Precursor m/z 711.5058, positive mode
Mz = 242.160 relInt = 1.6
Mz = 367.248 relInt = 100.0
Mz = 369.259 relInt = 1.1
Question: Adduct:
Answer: [2M+Na]+
Question: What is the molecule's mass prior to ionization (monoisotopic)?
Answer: 344.2576
Question: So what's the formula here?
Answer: C20H32N4O
Question: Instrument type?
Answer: Bruker timsTOF Pro 2
Question: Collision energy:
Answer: 40 eV
Question: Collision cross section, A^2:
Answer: 267.4
